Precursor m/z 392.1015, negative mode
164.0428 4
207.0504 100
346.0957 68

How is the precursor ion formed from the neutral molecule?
[M+HCOO]-
Calculate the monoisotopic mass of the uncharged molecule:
347.1028
What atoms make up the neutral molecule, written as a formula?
C13H16F3N5OS
What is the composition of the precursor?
C14H17F3N5O3S-
Fragmentation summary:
346.0957 C13H15F3N5OS-, 207.0504 C6H6F3N4O-
Give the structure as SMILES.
CCc1cnc(CCNC(=O)Nc2cnn(CC(F)(F)F)c2)s1
What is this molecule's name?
3-[2-(5-ethyl-1,3-thiazol-2-yl)ethyl]-1-[1-(2,2,2-trifluoroethyl)-1H-pyrazol-4-yl]urea
Which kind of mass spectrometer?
Bruker timsTOF Pro 2
Which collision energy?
stepped 20/40/60 eV
CCS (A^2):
190.5
